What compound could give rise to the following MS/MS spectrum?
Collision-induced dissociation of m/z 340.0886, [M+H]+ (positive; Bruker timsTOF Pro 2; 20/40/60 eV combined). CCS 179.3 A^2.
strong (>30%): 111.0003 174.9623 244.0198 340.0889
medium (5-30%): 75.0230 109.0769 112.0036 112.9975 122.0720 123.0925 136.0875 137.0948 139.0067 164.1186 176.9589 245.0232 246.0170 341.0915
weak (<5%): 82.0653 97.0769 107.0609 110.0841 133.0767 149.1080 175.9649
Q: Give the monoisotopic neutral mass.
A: 339.0808
Q: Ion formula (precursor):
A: C15H19ClN3O2S+
Q: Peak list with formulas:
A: 244.0198 C10H11ClNO2S+, 174.9623 C6H4ClO2S+, 136.0875 C7H10N3+, 123.0925 C7H11N2+, 122.0720 C6H8N3+, 111.0003 C6H4Cl+, 109.0769 C6H9N2+, 75.0230 C6H3+
Q: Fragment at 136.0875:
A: C7H10N3+
Q: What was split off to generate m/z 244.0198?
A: C5H8N2
Q: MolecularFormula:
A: C15H18ClN3O2S
Q: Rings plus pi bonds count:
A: 8
Q: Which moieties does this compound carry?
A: sulfonamide; benzene ring; pyrrolidine; pyrazole; aryl chloride
Q: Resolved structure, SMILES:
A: Cc1c(C2CCCN2S(=O)(=O)c2ccc(Cl)cc2)cnn1C
